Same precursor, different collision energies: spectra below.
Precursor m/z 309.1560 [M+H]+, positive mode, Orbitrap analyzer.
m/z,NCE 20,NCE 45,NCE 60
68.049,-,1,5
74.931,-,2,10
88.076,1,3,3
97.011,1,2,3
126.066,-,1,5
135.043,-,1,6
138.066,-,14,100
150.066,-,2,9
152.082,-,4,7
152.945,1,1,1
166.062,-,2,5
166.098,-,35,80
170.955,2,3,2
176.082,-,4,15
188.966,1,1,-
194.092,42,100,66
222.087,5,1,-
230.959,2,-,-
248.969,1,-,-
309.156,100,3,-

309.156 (C14H21N4O4+) is most intense at low collision energy but is overtaken by 138.066 (C6H8N3O+) at high collision energy.
Formula: C14H20N4O4
Smiles: COc1cnc(N2CCOC(C(=O)N3CCOCC3)C2)nc1
Name: 4-(5-methoxypyrimidin-2-yl)-2-(morpholine-4-carbonyl)morpholine
